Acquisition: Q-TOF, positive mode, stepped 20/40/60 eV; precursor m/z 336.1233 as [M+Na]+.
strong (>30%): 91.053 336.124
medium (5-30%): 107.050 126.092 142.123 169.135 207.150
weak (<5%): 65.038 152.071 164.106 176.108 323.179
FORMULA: C15H23NO4S
RDBE: 5
NAME: 4-[2-(3-methoxybenzenesulfonyl)ethyl]-2,5-dimethylmorpholine
SMILES: COc1cccc(S(=O)(=O)CCN2CC(C)OCC2C)c1
